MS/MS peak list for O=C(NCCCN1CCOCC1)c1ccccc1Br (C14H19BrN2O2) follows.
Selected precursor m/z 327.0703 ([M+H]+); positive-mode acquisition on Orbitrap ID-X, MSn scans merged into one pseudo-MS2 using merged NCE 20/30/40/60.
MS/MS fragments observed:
intense: 327.0701 [C14H20BrN2O2+], 240.0018 [C10H11BrNO+], 182.9441 [C7H4BrO+]. moderate: 182.9544, 172.9597, 154.9490 [C6H4Br+], 94.0412 [C6H6O+], 76.0307 [C6H4+], 75.0228 [C6H3+]. faint: 211.9698 [C8H7BrNO+], 50.0151 [C4H2+].
